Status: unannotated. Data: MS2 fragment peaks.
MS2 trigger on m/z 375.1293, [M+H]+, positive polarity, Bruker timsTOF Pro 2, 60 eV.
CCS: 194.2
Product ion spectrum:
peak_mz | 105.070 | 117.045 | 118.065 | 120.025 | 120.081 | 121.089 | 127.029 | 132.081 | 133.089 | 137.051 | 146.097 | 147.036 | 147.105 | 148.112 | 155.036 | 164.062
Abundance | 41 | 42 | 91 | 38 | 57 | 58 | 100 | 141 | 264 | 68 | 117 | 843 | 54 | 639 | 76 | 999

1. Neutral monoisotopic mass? 374.1213
2. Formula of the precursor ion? C18H20FN4O2S+
3. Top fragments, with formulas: 164.062 C8H7FN3+; 147.036 C8H4FN2+; 127.029 C8H3N2+; 120.081 C8H10N+; 118.065 C8H8N+; 105.070 C8H9+
4. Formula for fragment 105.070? C8H9+
5. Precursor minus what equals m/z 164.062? C10H13NO2S
6. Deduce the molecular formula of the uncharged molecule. C18H19FN4O2S
7. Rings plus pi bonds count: 11
8. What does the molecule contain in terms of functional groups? aniline nitrogen, sulfonamide, benzene ring, pyrimidine, aryl fluoride
9. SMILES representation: CC(Nc1ncnc2c(F)cccc12)c1ccc(S(=O)(=O)N(C)C)cc1
